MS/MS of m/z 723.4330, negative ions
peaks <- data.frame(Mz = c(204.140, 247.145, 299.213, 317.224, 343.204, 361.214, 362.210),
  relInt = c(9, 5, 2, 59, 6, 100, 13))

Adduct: [2M-H]-
Formula: C20H30N2O4
Fragments: 361.214 C20H29N2O4-; 317.224 C19H29N2O2-; 204.140 C13H18NO-
Smiles: CC1CN(Cc2ccc(C(=O)NC(C)(C)CCC(=O)O)cc2)CC(C)O1
Instrument: Bruker timsTOF Pro 2
Collision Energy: 60 eV
Ccs: 273.0
